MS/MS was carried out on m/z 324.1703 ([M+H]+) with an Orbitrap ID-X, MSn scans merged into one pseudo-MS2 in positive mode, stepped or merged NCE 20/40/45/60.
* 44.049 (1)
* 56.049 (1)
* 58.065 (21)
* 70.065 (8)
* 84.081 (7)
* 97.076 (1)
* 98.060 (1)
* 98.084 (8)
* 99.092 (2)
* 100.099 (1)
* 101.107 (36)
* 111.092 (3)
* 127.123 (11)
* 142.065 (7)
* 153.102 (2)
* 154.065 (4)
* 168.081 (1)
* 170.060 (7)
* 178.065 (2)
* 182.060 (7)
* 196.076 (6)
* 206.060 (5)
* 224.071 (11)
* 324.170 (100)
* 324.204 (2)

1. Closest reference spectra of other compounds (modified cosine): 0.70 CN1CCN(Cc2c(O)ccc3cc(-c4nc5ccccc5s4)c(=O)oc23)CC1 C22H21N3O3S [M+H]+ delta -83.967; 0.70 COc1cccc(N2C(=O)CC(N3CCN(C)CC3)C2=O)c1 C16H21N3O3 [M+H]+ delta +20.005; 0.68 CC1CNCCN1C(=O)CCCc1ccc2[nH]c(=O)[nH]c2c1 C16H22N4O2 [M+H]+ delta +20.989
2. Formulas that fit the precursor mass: C19H21N3O2 (-1.1 ppm), C14H22ClN7 (+1.6 ppm), C14H21F4N3O (+2.9 ppm); 14 CHNOPSFCl formulas within 5 ppm
3. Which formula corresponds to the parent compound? C19H21N3O2
4. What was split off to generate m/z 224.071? C5H12N2
5. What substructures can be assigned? imide; tertiary amine; benzene ring; piperazine
6. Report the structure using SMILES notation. CN1CCN(C2CC(=O)N(c3cccc4ccccc34)C2=O)CC1
